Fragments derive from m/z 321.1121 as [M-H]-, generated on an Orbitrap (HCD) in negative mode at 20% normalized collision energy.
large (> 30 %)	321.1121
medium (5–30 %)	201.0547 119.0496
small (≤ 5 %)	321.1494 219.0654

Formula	C20H18O4
Class	Phenylpropanoids and polyketides / Linear 1,3-diarylpropanoids
Name	Isobavachromene
Smiles	CC1(C)C=Cc2c(ccc(C(=O)C=Cc3ccc(O)cc3)c2O)O1
